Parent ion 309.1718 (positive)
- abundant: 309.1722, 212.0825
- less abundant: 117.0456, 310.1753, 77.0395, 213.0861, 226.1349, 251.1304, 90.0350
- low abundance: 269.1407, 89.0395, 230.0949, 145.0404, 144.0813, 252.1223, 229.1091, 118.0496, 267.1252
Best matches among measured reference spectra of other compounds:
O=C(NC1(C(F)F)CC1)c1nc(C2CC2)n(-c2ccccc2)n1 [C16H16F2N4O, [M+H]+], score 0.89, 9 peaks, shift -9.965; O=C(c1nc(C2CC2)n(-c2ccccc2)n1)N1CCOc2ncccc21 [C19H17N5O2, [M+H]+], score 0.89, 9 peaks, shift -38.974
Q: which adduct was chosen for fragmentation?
[M+H]+
Candidate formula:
C18H20N4O
Any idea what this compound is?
5-cyclopropyl-1-phenyl-N,N-bis(prop-2-en-1-yl)-1H-1,2,4-triazole-3-carboxamide
Top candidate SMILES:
C=CCN(CC=C)C(=O)c1nc(C2CC2)n(-c2ccccc2)n1
Instrument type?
Bruker timsTOF Pro 2
Collision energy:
20/40/60 eV combined
CCS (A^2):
175.1
